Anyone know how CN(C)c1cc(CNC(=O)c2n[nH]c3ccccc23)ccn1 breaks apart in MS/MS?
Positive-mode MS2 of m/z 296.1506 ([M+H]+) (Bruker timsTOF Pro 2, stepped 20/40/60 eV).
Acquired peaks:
296.152 100
152.119 28
145.040 26
178.098 16
135.092 12
123.092 11
120.068 6
